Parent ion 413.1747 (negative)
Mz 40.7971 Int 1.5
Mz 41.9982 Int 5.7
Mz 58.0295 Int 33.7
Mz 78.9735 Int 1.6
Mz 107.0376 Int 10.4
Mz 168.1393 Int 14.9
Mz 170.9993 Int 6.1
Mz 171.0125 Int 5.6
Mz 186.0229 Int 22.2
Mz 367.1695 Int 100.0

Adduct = [M+HCOO]-
Formula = C18H28N2O4S
Fragments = 367.1695 C18H27N2O4S-, 186.0229 C7H8NO3S-, 58.0295 C2H4NO-
Smiles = COc1ccc(S(=O)(=O)NCCC(=O)NC2CCCCCCC2)cc1
Instrument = Orbitrap ID-X, MSn scans merged into one pseudo-MS2
Collision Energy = stepped or merged NCE 20/30/40/60
